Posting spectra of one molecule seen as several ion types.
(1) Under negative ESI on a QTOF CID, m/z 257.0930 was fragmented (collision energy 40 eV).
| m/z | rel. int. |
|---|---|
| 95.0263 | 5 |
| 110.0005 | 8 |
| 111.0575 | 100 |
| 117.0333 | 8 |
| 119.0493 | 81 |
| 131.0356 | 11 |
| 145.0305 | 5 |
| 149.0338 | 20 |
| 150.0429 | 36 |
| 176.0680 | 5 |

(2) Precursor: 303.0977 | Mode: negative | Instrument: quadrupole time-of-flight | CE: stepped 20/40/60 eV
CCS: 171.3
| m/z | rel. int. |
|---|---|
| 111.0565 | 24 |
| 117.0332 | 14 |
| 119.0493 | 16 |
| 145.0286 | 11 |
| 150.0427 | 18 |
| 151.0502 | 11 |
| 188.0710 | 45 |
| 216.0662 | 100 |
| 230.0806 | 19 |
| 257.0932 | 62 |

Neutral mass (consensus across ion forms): 258.1003 from 257.0930 as [M-H]-, 258.0995 from 303.0977 as [M+HCOO]-
1. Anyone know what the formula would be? C14H14N2O3
2. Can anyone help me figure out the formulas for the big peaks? from the [M+HCOO]- precursor, 257.0932 C14H13N2O3-, 230.0806 C13H12NO3-, 216.0662 C12H10NO3-, 188.0710 C11H10NO2-, 111.0565 C5H7N2O-
3. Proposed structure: N#CCC1(O)CN(C(=O)C2Cc3ccccc3O2)C1
4. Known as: 2-[1-(2,3-dihydro-1-benzofuran-2-carbonyl)-3-hydroxyazetidin-3-yl]acetonitrile
